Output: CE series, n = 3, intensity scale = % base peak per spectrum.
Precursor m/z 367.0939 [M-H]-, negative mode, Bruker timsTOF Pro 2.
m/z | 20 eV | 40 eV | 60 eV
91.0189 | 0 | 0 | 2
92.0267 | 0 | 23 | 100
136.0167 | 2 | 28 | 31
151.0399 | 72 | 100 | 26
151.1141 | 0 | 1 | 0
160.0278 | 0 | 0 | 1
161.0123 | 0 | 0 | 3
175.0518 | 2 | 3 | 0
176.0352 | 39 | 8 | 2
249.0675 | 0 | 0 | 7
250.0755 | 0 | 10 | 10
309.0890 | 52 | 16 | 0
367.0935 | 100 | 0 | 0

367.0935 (C19H15N2O6-) dominates at low energy and 92.0267 (C6H4O-) at high energy.
FRAGMENTS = 309.0890 C17H13N2O4-, 176.0352 C9H6NO3-, 151.0399 C8H7O3-, 136.0167 C7H4O3-, 92.0267 C6H4O-
FORMULA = C19H16N2O6
SMILES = COC(=O)c1ccc(OCC(=O)Nc2ccc3c(c2)C(=O)N(C)C3=O)cc1
